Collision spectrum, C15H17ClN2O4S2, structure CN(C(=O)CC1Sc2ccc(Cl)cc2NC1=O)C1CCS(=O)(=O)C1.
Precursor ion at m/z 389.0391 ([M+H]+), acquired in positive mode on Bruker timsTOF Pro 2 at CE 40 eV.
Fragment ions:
70.065, 2 (C4H8N+)
150.059, 18 (C5H12NO2S+)
169.983, 19 (C7H5ClNS+)
183.999, 4 (C8H7ClNS+)
197.978, 100 (C8H5ClNOS+)
211.993, 6 (C9H7ClNOS+)
221.978, 14 (C10H5ClNOS+)
239.989, 10 (C10H7ClNO2S+)
